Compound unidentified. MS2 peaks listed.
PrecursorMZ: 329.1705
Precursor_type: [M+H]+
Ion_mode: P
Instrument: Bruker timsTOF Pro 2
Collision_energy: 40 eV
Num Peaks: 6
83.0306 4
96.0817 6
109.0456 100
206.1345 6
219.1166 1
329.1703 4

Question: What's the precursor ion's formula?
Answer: C16H26FN2O2S+
Question: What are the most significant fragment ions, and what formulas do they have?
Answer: 206.1345 C13H17FN+; 109.0456 C7H6F+; 96.0817 C6H10N+
Question: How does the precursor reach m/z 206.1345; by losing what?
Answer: C3H9NO2S
Question: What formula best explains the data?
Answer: C16H25FN2O2S
Question: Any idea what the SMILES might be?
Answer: CCCS(=O)(=O)NCC1CCN(Cc2ccccc2F)CC1
